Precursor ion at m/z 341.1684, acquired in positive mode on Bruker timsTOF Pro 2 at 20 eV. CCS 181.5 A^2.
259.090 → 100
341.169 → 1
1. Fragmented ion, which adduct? [M+H]+
2. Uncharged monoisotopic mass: 340.1598
3. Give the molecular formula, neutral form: C17H22F2N2O3
4. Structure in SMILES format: c1(C(=O)N2CCOC(C(F)F)C2)ccnc(OC2CCCCC2)c1
